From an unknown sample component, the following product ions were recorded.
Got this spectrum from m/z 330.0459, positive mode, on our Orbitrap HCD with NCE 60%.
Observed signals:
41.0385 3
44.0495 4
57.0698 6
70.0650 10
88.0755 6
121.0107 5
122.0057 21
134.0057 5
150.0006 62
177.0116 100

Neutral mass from [M+H-H2O]+: 330.0459 + 17.0033 = 347.0492 Da.
Of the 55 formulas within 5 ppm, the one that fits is C16H14ClN3O2S (-1.0 ppm, RDBE 11).
Diagnostic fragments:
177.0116 C8H5N2OS+, loss of C8H8ClN
134.0057 C7H4NS+, loss of C9H9ClN2O
44.0495 C2H6N+, loss of C14H7ClN2OS
Portions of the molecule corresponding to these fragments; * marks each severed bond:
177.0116 *C(=O)c1cn[nH]c1-c1ccsc1
Identified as O=C(NCC(O)c1cccc(Cl)c1)c1cn[nH]c1-c1ccsc1 (molecular formula C16H14ClN3O2S).
